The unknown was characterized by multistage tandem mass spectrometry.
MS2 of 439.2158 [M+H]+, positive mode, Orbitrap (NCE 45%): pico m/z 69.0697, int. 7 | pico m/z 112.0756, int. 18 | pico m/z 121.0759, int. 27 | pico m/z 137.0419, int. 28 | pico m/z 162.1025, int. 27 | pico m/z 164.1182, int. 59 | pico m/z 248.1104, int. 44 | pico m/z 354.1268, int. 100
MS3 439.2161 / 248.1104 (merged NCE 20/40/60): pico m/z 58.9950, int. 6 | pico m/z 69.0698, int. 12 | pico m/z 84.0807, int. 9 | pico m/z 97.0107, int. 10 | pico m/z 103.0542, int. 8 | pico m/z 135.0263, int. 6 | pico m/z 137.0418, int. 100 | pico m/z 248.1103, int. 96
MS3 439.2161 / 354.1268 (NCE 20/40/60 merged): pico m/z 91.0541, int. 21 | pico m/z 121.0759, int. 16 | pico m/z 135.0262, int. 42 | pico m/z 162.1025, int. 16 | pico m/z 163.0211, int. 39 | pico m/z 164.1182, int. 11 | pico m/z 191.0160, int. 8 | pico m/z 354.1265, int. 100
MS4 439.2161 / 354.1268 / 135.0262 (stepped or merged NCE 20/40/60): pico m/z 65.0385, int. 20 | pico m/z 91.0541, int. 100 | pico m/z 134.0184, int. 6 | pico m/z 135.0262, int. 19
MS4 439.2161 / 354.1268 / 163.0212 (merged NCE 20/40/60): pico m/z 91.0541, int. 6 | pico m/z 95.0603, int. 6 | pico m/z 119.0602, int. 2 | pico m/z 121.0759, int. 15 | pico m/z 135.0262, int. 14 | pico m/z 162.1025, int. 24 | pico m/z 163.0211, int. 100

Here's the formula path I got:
C24H31N4O2S+, minus C10H13N3O gives C14H18NOS+
C24H31N4O2S+, minus C5H11N gives C19H20N3O2S+, minus C11H13N3O2 gives C8H7S+
C24H31N4O2S+, minus C5H11N gives C19H20N3O2S+, minus C10H13N3O gives C9H7OS+
Q: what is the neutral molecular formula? C24H30N4O2S. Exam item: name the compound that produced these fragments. 1-[2-(PIPERIDINE-1-CARBONYL)-4,5,6,7-TETRAHYDRO-1-BENZOTHIOPHENE-5-CARBONYL]-4-(PYRIDIN-2-YL)PIPERAZINE. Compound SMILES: s1c(C(=O)N2CCCCC2)cc2c1CCC(C(=O)N1CCN(c3ccccn3)CC1)C2.
